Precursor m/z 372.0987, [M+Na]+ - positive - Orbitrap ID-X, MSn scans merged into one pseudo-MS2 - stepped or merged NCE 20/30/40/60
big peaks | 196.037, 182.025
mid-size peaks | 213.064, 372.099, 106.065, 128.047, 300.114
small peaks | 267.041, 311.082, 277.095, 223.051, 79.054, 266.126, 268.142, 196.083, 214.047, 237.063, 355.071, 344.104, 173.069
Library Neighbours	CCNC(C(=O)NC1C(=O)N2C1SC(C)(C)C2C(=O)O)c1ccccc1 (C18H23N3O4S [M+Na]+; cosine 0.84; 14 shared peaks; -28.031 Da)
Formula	C16H19N3O4S
Precursor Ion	C16H19N3NaO4S+
Fragments	213.064 C10H10N2NaO2+; 196.037 C10H7NNaO2+; 182.025 C6H9NNaO2S+
Rdbe	9
Class	Organoheterocyclic compounds > Lactams > Beta lactams
Groups	carboxylic acid, amide, lactam, primary amine, thioether, benzene ring
Smiles	CC1(C)SC2C(NC(=O)C(N)c3ccccc3)C(=O)N2C1C(=O)O
Name	Ampicillin
Reported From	Streptomyces niveus, Streptomyces koyangensis, Streptomyces hygroscopicus, Streptomyces albidoflavus
